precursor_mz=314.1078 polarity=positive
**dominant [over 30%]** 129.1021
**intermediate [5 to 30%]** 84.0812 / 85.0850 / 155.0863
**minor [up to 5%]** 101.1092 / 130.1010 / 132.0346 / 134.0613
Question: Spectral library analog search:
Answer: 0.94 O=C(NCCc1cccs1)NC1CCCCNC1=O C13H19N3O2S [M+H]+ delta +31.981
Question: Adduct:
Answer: [M+H]+
Question: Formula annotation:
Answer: C14H17ClFN3O2
Question: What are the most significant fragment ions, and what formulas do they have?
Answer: 129.1021 C6H13N2O+, 101.1092 C5H13N2+, 84.0812 C5H10N+
Question: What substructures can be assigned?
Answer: lactam; urea; benzene ring; aryl fluoride; aryl chloride
Question: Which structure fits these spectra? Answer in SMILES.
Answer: O=C(NCc1ccc(F)c(Cl)c1)NC1CCCCNC1=O
Question: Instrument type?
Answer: Bruker timsTOF Pro 2
Question: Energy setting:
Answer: 20 eV
Question: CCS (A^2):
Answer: 169.6
